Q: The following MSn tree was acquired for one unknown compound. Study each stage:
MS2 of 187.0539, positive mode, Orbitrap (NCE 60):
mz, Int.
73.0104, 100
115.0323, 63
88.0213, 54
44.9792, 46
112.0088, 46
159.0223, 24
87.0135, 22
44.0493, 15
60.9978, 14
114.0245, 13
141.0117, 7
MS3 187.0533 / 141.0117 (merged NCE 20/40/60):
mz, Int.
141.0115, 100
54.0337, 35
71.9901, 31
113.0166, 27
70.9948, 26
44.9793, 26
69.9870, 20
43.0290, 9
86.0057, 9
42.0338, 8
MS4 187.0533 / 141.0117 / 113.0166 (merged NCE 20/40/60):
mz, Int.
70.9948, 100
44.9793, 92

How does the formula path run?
C7H11N2O2S+, minus C2H6O gives C5H5N2OS+, minus CO gives C4H5N2S+
Adduct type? [M+H]+. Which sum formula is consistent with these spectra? C7H10N2O2S. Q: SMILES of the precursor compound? CCNc1nc(C)c(C(=O)O)s1.
